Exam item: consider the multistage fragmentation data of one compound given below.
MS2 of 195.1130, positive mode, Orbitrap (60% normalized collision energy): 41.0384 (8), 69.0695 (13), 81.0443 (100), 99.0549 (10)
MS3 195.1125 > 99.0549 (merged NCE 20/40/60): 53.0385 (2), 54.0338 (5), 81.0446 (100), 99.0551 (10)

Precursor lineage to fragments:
C10H15N2O2+ -(C6H8O)-> C4H7N2O+
1. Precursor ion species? [M+H]+
2. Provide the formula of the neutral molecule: C10H14N2O2
3. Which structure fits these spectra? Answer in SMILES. C1CCC(n2ccc(CC(=O)O)n2)C1
